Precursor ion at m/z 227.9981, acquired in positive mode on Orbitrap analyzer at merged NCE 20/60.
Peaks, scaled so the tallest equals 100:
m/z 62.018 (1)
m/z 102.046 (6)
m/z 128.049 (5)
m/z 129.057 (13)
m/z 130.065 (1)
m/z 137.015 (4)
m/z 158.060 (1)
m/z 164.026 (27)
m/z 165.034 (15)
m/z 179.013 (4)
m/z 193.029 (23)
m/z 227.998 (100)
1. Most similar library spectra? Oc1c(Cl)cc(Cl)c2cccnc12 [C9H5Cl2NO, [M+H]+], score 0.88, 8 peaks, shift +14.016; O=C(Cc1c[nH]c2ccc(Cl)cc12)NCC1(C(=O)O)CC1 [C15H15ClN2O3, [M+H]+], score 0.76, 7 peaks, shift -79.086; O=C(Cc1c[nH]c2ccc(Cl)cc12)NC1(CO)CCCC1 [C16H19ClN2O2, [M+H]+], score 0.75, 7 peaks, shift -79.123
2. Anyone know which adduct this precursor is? [M+H]+
3. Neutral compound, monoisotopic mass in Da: 226.9905
4. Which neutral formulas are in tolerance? C10H7Cl2NO (+1.6 ppm), C6H2FN5O2S (-2.2 ppm), C7H8Cl2FNO2 (-3.5 ppm), C5H6FNO6S (+3.7 ppm), C8H3ClFN3O2 (+4.6 ppm); 9 CHNOPSFCl formulas within 5 ppm
5. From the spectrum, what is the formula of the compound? C10H7Cl2NO
6. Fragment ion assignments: 193.029 C10H8ClNO+, 179.013 C9H6ClNO+, 165.034 C9H8ClN+, 164.026 C9H7ClN+, 129.057 C9H7N+, 128.049 C9H6N+
7. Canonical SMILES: Cc1ccc2c(Cl)cc(Cl)c(O)c2n1
8. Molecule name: Chlorquinaldol
